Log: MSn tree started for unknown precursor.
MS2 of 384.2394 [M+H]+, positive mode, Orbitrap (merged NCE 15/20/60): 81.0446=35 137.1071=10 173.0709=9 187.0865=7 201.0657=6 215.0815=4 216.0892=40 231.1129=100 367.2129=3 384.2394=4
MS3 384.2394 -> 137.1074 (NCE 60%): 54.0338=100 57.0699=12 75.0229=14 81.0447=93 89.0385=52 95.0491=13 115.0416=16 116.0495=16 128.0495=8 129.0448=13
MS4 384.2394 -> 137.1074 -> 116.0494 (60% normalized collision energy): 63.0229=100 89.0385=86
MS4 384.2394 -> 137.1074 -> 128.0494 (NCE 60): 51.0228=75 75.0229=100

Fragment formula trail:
C21H30N5O2+ -(C13H17N3O2)-> C8H13N2+ -(H7N)-> C8H6N+
{"formula": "C21H29N5O2", "smiles": "COc1cc(OC)cc(C(NCc2cnn(C(C)(C)C)c2)c2nccn2C)c1"}
